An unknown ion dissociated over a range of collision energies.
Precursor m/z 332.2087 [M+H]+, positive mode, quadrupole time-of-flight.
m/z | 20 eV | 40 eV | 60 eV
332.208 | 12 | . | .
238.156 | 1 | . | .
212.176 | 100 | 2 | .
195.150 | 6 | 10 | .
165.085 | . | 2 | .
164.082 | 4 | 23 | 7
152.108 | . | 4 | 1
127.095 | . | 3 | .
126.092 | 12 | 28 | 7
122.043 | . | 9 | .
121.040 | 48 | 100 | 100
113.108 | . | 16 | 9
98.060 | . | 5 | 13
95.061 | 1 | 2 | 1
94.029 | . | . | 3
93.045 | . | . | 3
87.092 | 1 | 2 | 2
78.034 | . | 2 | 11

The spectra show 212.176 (C11H22N3O+) as the strongest signal at low energy, with 121.040 (C6H5N2O+) taking its place at high energy.
fragments: 212.176 C11H22N3O+, 164.082 C8H10N3O+, 126.092 C7H12NO+, 121.040 C6H5N2O+, 113.108 C6H13N2+, 98.060 C5H8NO+, 78.034 C5H4N+
formula: C17H25N5O2
smiles: O=C(NCCN1CCN(C(=O)C2CCC2)CC1)Nc1cccnc1
